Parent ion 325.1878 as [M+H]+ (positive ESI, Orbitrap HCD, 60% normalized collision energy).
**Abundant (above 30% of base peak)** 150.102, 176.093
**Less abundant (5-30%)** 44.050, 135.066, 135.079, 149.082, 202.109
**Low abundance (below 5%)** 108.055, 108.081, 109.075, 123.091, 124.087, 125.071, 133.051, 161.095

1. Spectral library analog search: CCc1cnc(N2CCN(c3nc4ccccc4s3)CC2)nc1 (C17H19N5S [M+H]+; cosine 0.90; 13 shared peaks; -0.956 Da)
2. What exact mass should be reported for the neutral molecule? 324.1811
3. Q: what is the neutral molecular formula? C16H20N8
4. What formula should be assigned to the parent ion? C16H21N8+
5. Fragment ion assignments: 176.093 C8H10N5+, 150.102 C8H12N3+, 135.079 C7H9N3+
6. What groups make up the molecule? piperazine; imidazole; pyrimidine
7. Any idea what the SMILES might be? CCc1cnc(N2CCN(c3ncnc4c3ncn4C)CC2)nc1
